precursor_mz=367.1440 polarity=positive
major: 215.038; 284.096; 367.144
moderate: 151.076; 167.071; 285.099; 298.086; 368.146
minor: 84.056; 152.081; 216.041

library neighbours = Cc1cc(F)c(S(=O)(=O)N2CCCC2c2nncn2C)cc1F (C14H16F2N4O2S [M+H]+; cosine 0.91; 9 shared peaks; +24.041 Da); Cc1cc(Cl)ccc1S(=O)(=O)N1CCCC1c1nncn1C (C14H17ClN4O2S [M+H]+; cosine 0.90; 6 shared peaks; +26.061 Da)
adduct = [M+H]+
neutral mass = 366.1362
formula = C16H22N4O4S
smiles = COc1cc(C)c(S(=O)(=O)N2CCCC2c2nncn2C)cc1OC
name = 3-[1-(4,5-dimethoxy-2-methylbenzenesulfonyl)pyrrolidin-2-yl]-4-methyl-4H-1,2,4-triazole
instrument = Bruker timsTOF Pro 2
collision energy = 20 eV
ccs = 184.7
